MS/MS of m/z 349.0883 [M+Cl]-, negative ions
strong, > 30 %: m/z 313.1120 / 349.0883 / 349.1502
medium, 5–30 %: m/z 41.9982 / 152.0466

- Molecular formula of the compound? C15H20ClFN2O2
- Major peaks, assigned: 313.1120 C15H19ClFN2O2-, 41.9982 CNO-
- Identify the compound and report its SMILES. O=C(NC(CO)CN1CCCCC1)c1cc(F)cc(Cl)c1
- MS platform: Orbitrap ID-X
- Energy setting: NCE 15/20/60 merged
